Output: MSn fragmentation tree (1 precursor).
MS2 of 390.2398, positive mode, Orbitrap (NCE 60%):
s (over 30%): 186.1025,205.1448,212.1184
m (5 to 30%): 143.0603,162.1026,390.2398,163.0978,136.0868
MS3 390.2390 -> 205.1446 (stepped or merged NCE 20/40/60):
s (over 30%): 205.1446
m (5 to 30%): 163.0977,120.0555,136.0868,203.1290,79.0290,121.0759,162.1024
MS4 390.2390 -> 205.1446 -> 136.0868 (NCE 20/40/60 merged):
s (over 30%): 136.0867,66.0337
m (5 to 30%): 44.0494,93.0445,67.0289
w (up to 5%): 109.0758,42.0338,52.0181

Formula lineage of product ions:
C22H28N7+ -(C11H11N3)-> C11H17N4+ -(C4H7N)-> C7H10N3+
1. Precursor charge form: [M+H]+
2. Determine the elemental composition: C22H27N7
3. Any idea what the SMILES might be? Cc1cc(N2CCN(c3nc4ccccc4nc3C)CC2)nc(N2CCCC2)n1
